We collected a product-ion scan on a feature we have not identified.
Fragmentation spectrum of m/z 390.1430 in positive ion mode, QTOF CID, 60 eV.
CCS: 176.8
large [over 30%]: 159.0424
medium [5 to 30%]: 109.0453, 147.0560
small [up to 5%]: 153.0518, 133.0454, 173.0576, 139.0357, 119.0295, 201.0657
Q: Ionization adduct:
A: [M+H]+
Q: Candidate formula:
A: C20H18F3N3O2
Q: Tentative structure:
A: C(F)(F)(F)c1ccc(CN(C)C(=O)CCn2cnc3ccccc3c2=O)cc1
